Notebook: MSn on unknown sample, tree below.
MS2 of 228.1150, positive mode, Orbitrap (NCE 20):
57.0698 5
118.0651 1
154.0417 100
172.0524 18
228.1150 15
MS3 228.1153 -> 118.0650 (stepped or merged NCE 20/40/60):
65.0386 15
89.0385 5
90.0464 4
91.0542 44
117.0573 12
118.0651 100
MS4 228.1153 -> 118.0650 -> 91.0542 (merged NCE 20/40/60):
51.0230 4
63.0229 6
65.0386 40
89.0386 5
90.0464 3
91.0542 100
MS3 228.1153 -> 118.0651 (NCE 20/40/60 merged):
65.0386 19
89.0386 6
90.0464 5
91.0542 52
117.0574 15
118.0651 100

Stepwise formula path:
C12H19ClNO+ -(C4H11ClO)-> C8H8N+ -(CHN)-> C7H7+
Adduct: [M+H]+
Formula: C12H18ClNO
Class: Halobenzenes
Smiles: CC(C)(C)NCC(O)c1ccccc1Cl
